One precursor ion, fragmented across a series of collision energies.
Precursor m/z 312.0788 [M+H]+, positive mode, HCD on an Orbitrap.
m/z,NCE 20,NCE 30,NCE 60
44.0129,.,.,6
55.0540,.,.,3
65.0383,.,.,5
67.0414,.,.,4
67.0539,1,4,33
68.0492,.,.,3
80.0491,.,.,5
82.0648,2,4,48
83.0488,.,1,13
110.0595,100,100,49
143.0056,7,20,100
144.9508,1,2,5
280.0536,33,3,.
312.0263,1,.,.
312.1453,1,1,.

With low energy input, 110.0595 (C6H8NO+) is the prominent product ion; with high energy input, 143.0056 (C7H5ClF+) is.
{"formula": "C15H15ClFNO3", "smiles": "COC(CNC(=O)Cc1c(F)cccc1Cl)c1ccco1"}
